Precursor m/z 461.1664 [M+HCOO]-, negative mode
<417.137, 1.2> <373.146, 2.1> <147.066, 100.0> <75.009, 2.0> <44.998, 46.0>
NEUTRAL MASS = 416.1682
CANDIDATE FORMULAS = C19H28O10 (-0.1 ppm), C22H31Cl2FO2 (-0.8 ppm), C29H21FN2 (-1.6 ppm), C14H29ClN4O8 (+1.9 ppm); 70 CHNOPSFCl formulas within 5 ppm
FORMULA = C19H28O10
FRAGMENTS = 147.066 C6H11O4-, 44.998 CHO2-
RDBE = 6
SMILES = CCC(C)(O)C(O)C(=O)OCc1ccc(OC2OC(CO)C(O)C(O)C2O)cc1
INSTRUMENT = Orbitrap ID-X
COLLISION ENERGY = NCE 30
